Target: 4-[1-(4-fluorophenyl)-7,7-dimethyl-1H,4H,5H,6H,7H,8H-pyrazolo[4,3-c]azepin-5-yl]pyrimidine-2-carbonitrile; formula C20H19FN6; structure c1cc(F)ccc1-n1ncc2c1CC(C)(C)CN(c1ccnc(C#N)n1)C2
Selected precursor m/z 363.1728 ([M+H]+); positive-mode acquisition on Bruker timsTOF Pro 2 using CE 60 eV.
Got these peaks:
Strong [> 30 %]: 135.052 147.056 148.057 161.063 162.072 172.057 174.061 175.070 189.083 | Medium [5–30 %]: 115.055 133.050 146.045
